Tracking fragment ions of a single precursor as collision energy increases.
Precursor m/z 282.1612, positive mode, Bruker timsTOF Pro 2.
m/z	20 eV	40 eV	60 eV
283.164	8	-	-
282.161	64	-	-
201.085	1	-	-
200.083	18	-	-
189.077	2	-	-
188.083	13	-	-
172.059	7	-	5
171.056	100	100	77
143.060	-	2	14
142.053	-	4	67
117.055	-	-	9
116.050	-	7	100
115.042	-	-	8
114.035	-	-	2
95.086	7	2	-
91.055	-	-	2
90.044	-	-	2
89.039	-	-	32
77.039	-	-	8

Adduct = [M+H]+
Fragments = 200.083 C11H10N3O+, 188.083 C10H10N3O+, 171.056 C10H7N2O+, 142.053 C9H6N2+
Formula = C17H19N3O
Smiles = C1CC2(CCCN2C(=O)c2ccn(-c3ccccc3)n2)C1
